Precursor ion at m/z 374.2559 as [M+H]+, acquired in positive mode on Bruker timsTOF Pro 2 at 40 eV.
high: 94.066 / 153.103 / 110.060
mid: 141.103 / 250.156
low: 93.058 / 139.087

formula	C20H31N5O2
fragments	153.103 C8H13N2O+; 110.060 C6H8NO+; 94.066 C6H8N+
smiles	Cc1nc(CN2CCC(CNC(=O)N(C)Cc3cccn3C)CC2)oc1C
